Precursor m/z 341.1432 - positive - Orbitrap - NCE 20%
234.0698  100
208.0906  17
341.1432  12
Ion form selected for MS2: [M+H]+
Q: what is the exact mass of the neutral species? 340.1358
Q: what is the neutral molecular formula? C18H20N4OS
Fragment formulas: 234.0698 C11H12N3OS+; 208.0906 C10H14N3S+
Assigned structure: c1ccc(-c2cn(C)c(CCNC(=O)Nc3ccccc3C)n2)s1
